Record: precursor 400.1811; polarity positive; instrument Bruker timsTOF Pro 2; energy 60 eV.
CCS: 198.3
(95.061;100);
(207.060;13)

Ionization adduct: [M+H]+. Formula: C20H25N5O2S. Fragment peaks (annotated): 207.060 C10H11N2OS+; 95.061 C5H7N2+. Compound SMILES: CCN(Cc1cnn(C)c1)C(=O)CCn1cnc2sc3c(c2c1=O)CCCC3.
